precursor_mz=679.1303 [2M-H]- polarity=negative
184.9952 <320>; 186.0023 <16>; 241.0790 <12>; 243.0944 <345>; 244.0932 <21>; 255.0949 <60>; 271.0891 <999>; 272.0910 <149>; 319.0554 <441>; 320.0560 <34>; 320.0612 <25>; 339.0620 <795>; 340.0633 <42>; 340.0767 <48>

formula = C15H14F2N2O3S
precursor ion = C30H27F4N4O6S2-
fragments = 339.0620 C15H13F2N2O3S-
smiles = NC(=O)c1cccc(CNS(=O)(=O)Cc2c(F)cccc2F)c1
instrument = Bruker timsTOF Pro 2
collision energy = stepped 20/40/60 eV
ccs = 233.5
